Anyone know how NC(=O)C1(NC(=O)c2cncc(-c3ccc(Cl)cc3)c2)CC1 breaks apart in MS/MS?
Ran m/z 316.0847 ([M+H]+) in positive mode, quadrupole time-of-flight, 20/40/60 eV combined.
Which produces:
#Peak m/z|Height
126.0468|2
127.0544|6
152.0500|4
153.0576|9
154.0655|47
161.0161|2
188.0266|30
189.0344|90
193.0892|2
215.0379|9
216.0215|10
218.0379|3
228.0530|2
243.0326|38
271.0637|100
299.0588|61
316.0852|21
